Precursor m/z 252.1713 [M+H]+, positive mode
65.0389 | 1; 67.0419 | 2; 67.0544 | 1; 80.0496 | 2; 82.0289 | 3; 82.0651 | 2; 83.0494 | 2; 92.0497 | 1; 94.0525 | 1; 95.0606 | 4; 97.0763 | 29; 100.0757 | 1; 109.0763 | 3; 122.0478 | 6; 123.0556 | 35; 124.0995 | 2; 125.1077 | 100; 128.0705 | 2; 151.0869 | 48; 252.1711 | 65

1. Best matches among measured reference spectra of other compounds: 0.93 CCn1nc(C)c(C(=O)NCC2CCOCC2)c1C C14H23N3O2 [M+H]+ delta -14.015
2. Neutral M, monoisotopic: 251.1634
3. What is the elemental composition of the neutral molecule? C13H21N3O2
4. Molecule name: 1-ethyl-3,5-dimethyl-N-[(oxolan-2-yl)methyl]-1H-pyrazole-4-carboxamide
5. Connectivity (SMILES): CCn1nc(C)c(C(=O)NCC2CCCO2)c1C
6. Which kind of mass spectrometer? Bruker timsTOF Pro 2
7. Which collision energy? stepped 20/40/60 eV
8. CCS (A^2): 164.2
